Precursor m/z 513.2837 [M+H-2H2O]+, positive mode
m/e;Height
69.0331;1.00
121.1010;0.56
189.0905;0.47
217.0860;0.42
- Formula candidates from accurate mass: C30H44O9 (-1.8 ppm), C18H44N8O9S (+4.3 ppm), C23H42ClFN8O4 (-4.8 ppm), C30H46FN2O2PS (-4.8 ppm); 131 CHNOPSFCl formulas within 5 ppm
- Write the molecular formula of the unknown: C30H44O9
- Any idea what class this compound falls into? Lipids and lipid-like molecules / Prenol lipids
- Predicted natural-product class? Terpenoids > Triterpenoids
- Annotated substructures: carboxylic acid, ketone, alcohol, steroid-type tetracycle
- Report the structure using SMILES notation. CC(CC(=O)CC(C)(O)C1CC(=O)C2(C)C3=C(C(=O)C(O)C12C)C1(C)CCC(O)C(C)(C)C1CC3O)C(=O)O
- What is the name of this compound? 20-Hydroxylganoderic acid G
- Which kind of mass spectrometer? Orbitrap ID-X
- Energy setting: NCE 60
